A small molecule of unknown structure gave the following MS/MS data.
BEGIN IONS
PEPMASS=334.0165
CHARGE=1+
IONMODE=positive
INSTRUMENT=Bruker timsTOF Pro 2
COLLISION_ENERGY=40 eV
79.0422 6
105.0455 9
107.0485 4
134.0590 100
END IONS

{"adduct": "[M+H]+", "neutral_mass": "333.0087", "precursor_ion": "C13H9ClN5O2S+", "formula": "C13H8ClN5O2S", "rdbe": "12", "groups": "aniline nitrogen; nitrile; sulfonamide; benzene ring; aryl chloride", "smiles": "c1c(S(=O)(=O)Nc2ccc3[nH]nnc3c2)ccc(C#N)c1Cl"}
